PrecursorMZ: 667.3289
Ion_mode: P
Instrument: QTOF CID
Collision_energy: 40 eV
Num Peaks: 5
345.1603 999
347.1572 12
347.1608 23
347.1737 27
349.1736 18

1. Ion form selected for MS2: [2M+Na]+
2. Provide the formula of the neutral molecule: C17H23FN2O3
